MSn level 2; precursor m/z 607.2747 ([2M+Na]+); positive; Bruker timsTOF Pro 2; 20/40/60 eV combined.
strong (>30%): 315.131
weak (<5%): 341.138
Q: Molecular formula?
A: C15H20N2O4
Q: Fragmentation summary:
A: 315.131 C15H20N2NaO4+
